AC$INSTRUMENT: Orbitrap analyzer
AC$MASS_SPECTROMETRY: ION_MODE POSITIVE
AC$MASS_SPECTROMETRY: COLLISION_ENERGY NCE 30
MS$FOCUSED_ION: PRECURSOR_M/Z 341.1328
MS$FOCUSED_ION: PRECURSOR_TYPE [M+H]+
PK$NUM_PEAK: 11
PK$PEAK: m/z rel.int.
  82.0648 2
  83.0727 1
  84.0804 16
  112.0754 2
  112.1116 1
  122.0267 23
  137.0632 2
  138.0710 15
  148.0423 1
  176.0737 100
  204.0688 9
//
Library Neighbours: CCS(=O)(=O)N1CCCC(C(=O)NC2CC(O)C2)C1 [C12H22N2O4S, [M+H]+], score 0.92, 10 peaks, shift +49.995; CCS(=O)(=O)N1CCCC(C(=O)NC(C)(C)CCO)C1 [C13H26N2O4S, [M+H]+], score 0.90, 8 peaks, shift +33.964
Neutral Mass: 340.1257
Candidate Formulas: C16H21FN2O3S (-0.5 ppm), C14H23F2O5P (+1.2 ppm), C10H22FN6O2PS (+2.5 ppm), C11H16F4N6O2 (-4.6 ppm), C11H24N4O4S2 (+4.8 ppm); 33 CHNOPSFCl formulas within 5 ppm
Formula: C16H21FN2O3S
Diagnostic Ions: 84.0804 = tetrahydropyridinium (piperidine type)
Groups: amide, sulfonamide, benzene ring, piperidine, aryl fluoride
Smiles: CCS(=O)(=O)N1CCC(C(=O)N2CCc3cc(F)ccc32)CC1
